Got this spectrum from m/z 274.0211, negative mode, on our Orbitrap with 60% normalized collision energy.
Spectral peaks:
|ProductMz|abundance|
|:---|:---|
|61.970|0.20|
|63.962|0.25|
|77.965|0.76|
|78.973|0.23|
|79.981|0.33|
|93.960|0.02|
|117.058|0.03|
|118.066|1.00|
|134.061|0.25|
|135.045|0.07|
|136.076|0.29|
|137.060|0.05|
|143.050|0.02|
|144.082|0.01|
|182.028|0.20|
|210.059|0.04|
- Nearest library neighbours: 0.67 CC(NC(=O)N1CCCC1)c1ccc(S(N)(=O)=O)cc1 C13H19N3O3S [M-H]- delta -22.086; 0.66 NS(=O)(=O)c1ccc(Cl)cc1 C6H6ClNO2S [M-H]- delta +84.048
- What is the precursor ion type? [M-H]-
- Neutral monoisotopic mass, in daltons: 275.0286
- Proposed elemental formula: C10H13NO4S2
- Parent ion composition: C10H12NO4S2-
- Assign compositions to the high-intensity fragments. 182.028 C8H8NO2S-; 79.981 H2NO2S-; 78.973 HNO2S-; 77.965 NO2S-; 63.962 O2S-
- Which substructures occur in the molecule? sulfone; sulfonamide; benzene ring
- Molecular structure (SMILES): c1(C)cc2c(cc1S(N)(=O)=O)S(=O)(=O)CCC2
- Name: meticrane
